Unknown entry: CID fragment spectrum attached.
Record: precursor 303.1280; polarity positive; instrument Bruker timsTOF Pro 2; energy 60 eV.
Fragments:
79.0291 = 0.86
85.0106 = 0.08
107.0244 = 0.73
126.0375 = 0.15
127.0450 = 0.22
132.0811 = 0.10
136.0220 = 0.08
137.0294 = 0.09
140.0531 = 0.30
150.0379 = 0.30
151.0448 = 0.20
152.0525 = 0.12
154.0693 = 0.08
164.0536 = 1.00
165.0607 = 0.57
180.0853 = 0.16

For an [M+H]+ ion, the uncharged species has mass 303.1280 - 1.0073 = 302.1207 Da.
Formula: C15H18N4OS, +2.0 ppm, RDBE 9 (one of 40 candidates at 10 ppm).
The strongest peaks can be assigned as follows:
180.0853 C10H14NS+, loss of C5H5N3O
165.0607 C9H11NS+, loss of C6H8N3O
164.0536 C9H10NS+, loss of C6H9N3O
151.0448 C8H9NS+, loss of C7H10N3O
150.0379 C8H8NS+, loss of C7H11N3O
140.0531 C7H10NS+, loss of C8H9N3O
127.0450 C6H9NS+, loss of C9H10N3O
107.0244 C5H3N2O+, loss of C10H16N2S
79.0291 C4H3N2+, loss of C11H16N2OS
The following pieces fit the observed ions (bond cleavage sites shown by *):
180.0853 *CCCC(C*)c1nc(CC)cs1
127.0450 *C(*)c1nc(CC)cs1
107.0244 *C(=O)c1cncnc1
79.0291 *c1cncnc1
The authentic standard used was 5-[3-(4-ethyl-1,3-thiazol-2-yl)piperidine-1-carbonyl]pyrimidine, C15H18N4OS, SMILES C1CCN(C(=O)c2cncnc2)CC1c1nc(CC)cs1.
